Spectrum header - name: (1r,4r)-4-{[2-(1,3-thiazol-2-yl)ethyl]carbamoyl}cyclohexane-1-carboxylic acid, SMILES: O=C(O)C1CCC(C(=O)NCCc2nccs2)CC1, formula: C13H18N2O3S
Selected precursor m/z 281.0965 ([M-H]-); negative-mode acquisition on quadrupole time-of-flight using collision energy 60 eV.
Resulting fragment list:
Major: 98.0073
Moderate: 70.9835 / 70.9962 / 96.9991 / 153.0552
Minor: 91.0552 / 97.0060 / 99.0062 / 106.0639 / 107.0528 / 110.0243
CCS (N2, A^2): 178.4
